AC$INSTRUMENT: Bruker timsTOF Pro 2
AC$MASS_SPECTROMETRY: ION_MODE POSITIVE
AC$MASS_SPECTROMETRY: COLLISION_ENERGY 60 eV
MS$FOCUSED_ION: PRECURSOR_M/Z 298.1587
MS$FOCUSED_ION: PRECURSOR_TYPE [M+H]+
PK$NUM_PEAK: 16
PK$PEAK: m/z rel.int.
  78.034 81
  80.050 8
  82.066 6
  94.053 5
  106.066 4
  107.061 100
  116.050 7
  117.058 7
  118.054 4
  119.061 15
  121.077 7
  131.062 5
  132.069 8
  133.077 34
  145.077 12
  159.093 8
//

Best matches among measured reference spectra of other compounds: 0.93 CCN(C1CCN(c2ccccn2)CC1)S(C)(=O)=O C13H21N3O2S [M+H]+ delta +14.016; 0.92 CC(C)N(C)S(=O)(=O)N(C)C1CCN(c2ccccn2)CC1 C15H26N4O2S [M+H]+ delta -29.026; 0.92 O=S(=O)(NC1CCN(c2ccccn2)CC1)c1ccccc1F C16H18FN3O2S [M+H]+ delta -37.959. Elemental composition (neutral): C14H23N3O2S. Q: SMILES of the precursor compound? CCCCS(=O)(=O)NC1CCN(c2ccccn2)CC1.
